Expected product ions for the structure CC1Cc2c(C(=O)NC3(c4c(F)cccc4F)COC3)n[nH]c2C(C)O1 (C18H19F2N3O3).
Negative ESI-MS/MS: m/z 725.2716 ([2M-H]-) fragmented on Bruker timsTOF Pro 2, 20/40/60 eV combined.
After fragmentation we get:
132.0576 (55), 312.1159 (512, C17H15FN3O2-), 342.1264 (999, C18H17FN3O3-), 362.1322 (576, C18H18F2N3O3-)
